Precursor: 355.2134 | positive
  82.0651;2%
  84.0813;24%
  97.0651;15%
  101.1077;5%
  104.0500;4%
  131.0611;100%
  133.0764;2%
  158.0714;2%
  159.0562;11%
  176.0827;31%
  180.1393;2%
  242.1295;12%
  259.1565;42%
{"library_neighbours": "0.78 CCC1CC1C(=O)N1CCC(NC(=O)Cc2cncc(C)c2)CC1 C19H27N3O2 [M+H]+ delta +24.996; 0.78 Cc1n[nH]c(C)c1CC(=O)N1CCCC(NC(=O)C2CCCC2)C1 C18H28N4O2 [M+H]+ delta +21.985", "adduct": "[M+H]+", "neutral_mass": "354.2056", "formula": "C20H26N4O2", "fragments": "259.1565 C14H19N4O+, 242.1295 C14H16N3O+, 176.0827 C9H10N3O+, 159.0562 C9H7N2O+, 131.0611 C8H7N2+, 101.1077 C5H13N2+, 97.0651 C6H9O+, 84.0813 C5H10N+", "smiles": "CCC1CC1C(=O)N1CCC(NC(=O)Cc2cnn3ccccc23)CC1", "instrument": "Bruker timsTOF Pro 2", "collision_energy": "40 eV", "ccs": "181.3"}
